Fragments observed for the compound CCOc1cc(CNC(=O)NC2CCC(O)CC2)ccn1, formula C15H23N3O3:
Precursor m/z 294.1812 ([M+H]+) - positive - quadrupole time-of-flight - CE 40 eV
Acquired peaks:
strong (>30%): 151.0507 [C7H7N2O2+]
medium (5-30%): 80.0500 [C5H6N+] 81.0704 [C6H9+] 98.0968 [C6H12N+] 108.0450 [C6H6NO+] 125.0718 [C6H9N2O+] 133.0401 [C7H5N2O+] 168.0777 [C7H10N3O2+] 179.0824 [C9H11N2O2+]
weak (<5%): 79.0545 [C6H7+] 123.0559 [C6H7N2O+]
